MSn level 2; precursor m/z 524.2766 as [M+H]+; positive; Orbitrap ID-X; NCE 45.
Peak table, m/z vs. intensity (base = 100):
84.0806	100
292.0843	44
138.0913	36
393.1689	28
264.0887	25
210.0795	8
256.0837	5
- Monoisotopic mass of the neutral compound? 523.2696
- Which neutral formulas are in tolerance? C30H33N7O2 (-0.5 ppm), C32H42ClNOS (+3.4 ppm), C25H43ClFNO7 (-3.6 ppm), C23H38N7O5P (+4.1 ppm), C21H42Cl2F3N5O2 (+4.9 ppm); 114 CHNOPSFCl formulas within 5 ppm
- What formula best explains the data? C30H33N7O2
- Which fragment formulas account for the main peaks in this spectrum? 264.0887 C14H10N5O+, 138.0913 C8H12NO+, 84.0806 C5H10N+
- List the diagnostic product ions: 84.0806 = tetrahydropyridinium (piperidine type)
- SMILES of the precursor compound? C=CC(=O)N1CCCC(n2nc(-c3cccc(C(=O)Nc4ccc(C(C)C)c(C)c4)c3)c3c(N)ncnc32)C1
- What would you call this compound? Discontinued See A191400
